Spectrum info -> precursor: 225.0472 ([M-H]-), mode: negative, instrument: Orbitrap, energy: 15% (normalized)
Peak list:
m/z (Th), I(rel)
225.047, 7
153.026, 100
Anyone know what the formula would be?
C10H8F2N2O2
What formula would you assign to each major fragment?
153.026 C7H3F2N2-
Report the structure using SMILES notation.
O=C(O)CCn1cnc2cc(F)c(F)cc21
